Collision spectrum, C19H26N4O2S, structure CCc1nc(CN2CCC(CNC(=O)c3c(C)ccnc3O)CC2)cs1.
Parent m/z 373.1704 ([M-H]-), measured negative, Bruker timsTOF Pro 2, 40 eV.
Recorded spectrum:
- INTENSE [30-100%]: 108.0460 [C6H6NO-]	373.1716 [C19H25N4O2S-]
- MODERATE [5-30%]: 164.0596 [C8H8N2O2-]	203.0827 [C11H11N2O2-]	246.1251 [C13H16N3O2-]	248.1406 [C13H18N3O2-]
- FAINT [0-5%]: 134.0250 [C7H4NO2-]	190.0753 [C10H10N2O2-]	191.0831 [C10H11N2O2-]
